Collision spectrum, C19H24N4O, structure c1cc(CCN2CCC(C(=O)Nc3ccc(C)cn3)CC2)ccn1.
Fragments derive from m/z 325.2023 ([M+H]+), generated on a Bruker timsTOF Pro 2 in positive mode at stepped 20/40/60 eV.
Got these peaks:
325.2023	47	C19H25N4O+
232.1448	100	C13H18N3O+
217.1348	4	C13H17N2O+
214.1337	5	C13H16N3+
203.1181	5	C12H15N2O+
201.1029	10	C12H13N2O+
189.1028	5	C11H13N2O+
173.1078	6	C11H13N2+
135.0551	4	C7H7N2O+
124.0760	24	C7H10NO+
121.0761	22	C7H9N2+
109.0762	12	C6H9N2+
106.0655	10	C7H8N+
96.0810	34	C6H10N+
94.0655	9	C6H8N+
92.0498	9	C6H6N+
